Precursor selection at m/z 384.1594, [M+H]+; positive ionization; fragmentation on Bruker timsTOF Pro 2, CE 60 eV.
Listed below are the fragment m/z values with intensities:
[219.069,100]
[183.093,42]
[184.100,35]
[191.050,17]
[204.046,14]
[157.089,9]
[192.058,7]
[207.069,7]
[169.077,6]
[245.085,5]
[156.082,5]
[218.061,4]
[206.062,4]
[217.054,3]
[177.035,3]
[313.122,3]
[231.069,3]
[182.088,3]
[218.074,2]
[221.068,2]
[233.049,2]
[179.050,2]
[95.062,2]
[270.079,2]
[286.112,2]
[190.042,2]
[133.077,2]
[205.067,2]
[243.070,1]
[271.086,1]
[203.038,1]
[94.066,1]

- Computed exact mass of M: 383.1513
- Formula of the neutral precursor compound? C20H22ClN5O
- Translate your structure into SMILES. Cc1cc(N2CC(C(N)=O)C(c3cnn(C)c3)C2)c2cc(Cl)cc(C)c2n1
